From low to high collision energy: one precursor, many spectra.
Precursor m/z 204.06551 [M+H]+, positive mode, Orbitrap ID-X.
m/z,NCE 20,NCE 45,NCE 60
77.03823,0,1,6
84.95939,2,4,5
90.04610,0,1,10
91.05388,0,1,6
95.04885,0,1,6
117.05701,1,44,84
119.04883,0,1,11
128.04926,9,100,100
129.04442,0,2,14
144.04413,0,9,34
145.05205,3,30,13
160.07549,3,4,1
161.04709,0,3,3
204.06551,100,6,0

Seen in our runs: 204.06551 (C11H10NO3+) tops the low-energy scan, 128.04926 (C9H6N+) tops the high-energy scan.
Dominant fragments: 145.05205 C9H7NO+; 144.04413 C9H6NO+; 128.04926 C9H6N+; 117.05701 C8H7N+
Neutral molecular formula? C11H9NO3
Q: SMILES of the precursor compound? COc1cnc2ccccc2c1C(=O)O
